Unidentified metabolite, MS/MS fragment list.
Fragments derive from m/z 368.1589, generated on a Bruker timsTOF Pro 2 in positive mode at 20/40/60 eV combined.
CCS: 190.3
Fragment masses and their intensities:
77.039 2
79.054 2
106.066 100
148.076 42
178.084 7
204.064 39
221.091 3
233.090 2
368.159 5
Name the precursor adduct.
[M+H]+
Best-fit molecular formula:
C18H20F3N3O2
Output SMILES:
CC(=O)Nc1ccc(CNC(=O)c2cc(C)n(CC(F)(F)F)c2C)cc1
